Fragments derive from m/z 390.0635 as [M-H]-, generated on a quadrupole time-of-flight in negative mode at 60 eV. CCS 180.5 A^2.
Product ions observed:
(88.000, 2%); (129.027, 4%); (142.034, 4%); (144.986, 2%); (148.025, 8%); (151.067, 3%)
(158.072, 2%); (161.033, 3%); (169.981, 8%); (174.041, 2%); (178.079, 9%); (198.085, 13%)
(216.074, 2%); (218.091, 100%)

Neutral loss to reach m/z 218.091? C7H2ClFO2
What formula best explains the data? C16H14ClF4N3O2
RDB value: 9
Which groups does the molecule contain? amide; phenol; benzene ring; piperidine; imidazole; trifluoromethyl; aryl fluoride
Candidate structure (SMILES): O=C(c1cc(F)cc(Cl)c1O)N1CCCC(c2ncc(C(F)(F)F)[nH]2)C1
